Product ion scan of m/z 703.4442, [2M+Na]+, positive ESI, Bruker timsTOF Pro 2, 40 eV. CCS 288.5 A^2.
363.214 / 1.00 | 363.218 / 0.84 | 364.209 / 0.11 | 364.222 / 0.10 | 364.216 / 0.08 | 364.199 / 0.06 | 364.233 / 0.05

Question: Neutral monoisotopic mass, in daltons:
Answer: 340.2263
Question: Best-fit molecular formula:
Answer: C20H28N4O
Question: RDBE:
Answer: 9
